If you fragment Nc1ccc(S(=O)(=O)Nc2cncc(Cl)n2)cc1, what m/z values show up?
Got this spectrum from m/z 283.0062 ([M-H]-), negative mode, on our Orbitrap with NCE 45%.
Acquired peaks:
above 30% of base peak: 64.006,65.014,92.025 [C4H2N3-],107.012,107.037,155.004,156.012 [C6H6NO2S-]
5-30%: 63.962 [O2S-],90.009 [C4N3-],91.042 [C6H5N-],283.006 [C10H8ClN4O2S-]
